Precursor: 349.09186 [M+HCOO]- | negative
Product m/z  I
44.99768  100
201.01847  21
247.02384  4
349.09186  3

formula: C16H16O6
fragments: 201.01847 C11H5O4-
class: Phenylpropanoids and polyketides / Coumarins and derivatives
smiles: CC(C)(O)C(O)COc1c2ccoc2cc2oc(=O)ccc12
name: Oxypeucedanin
main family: Apiaceae
instrument: Orbitrap ID-X
collision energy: NCE 15
